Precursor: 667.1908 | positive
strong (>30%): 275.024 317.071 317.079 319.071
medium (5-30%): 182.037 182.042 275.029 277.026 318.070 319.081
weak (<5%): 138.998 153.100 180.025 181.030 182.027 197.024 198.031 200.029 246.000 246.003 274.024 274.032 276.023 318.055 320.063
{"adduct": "[2M+H]+", "formula": "C13H20ClN3O3S", "fragments": "182.037 C9H9ClNO+", "smiles": "CC(C)N(C)S(=O)(=O)c1ccc(Cl)c(C(=O)NCCN)c1", "name": "N-(2-aminoethyl)-2-chloro-5-[methyl(propan-2-yl)sulfamoyl]benzamide", "instrument": "Bruker timsTOF Pro 2", "collision_energy": "60 eV", "ccs": "242.4"}
